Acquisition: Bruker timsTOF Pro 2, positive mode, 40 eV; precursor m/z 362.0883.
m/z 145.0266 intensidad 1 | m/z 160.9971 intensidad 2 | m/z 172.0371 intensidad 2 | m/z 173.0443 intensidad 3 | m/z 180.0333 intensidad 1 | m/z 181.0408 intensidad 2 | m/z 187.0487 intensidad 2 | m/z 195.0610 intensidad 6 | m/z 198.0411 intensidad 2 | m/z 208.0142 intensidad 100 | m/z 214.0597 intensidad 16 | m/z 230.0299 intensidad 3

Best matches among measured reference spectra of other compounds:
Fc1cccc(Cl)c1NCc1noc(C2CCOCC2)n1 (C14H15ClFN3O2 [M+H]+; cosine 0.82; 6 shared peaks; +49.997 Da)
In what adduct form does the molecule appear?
[M+H]+
What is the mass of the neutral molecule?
361.0805
Elemental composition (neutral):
C15H15ClF3N3O2
Deduce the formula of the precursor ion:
C15H16ClF3N3O2+
Record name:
3-chloro-N-{[5-(oxan-4-yl)-1,2,4-oxadiazol-3-yl]methyl}-5-(trifluoromethyl)aniline
Write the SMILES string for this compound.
FC(F)(F)c1cc(Cl)cc(NCc2noc(C3CCOCC3)n2)c1
